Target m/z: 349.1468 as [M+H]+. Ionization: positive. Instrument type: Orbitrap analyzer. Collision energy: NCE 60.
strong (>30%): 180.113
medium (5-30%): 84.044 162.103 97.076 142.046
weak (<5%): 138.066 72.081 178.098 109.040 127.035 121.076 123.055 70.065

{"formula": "C17H18F2N4O2", "smiles": "Cc1cc(OCC(=O)Nc2ccc(F)cc2F)nc(N2CCCC2)n1", "name": "N-(2,4-difluorophenyl)-2-{[6-methyl-2-(pyrrolidin-1-yl)pyrimidin-4-yl]oxy}acetamide"}
